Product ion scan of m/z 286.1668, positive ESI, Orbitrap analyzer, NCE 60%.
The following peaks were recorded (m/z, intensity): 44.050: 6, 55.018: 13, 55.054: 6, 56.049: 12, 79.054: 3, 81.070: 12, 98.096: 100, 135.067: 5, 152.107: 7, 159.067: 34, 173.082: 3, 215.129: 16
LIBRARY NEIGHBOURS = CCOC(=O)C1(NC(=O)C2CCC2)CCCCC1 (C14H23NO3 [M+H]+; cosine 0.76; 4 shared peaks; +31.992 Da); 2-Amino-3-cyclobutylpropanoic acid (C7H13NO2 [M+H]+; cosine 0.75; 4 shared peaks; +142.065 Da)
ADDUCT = [M+H]+
FORMULA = C15H19N5O
FRAGMENTS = 215.129 C12H15N4+, 159.067 C8H7N4+, 152.107 C9H14NO+, 98.096 C6H12N+, 81.070 C6H9+, 56.049 C3H6N+, 55.054 C4H7+, 55.018 C3H3O+
SMILES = C=CC(=O)N1CC(Nc2ncnc3[nH]ccc23)CCC1C
